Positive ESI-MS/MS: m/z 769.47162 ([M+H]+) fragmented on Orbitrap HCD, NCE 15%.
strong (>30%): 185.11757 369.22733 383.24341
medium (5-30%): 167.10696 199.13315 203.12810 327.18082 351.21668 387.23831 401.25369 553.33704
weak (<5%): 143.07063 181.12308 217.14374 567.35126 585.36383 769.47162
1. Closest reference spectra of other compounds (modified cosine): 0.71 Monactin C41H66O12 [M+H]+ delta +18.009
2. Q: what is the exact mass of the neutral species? 768.4660
3. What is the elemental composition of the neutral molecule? C41H68O13
4. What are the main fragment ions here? 387.23831 C20H35O7+, 383.24341 C21H35O6+, 369.22733 C20H33O6+, 199.13315 C11H19O3+, 185.11757 C10H17O3+
5. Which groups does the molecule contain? carboxylic acid; ester; alcohol
6. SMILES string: CCC(O)CC1CCC(C(C)C(=O)OC(C)CC2CCC(C(C)C(=O)OC(C)CC3CCC(C(C)C(=O)OC(C)CC4CCC(C(C)C(=O)O)O4)O3)O2)O1
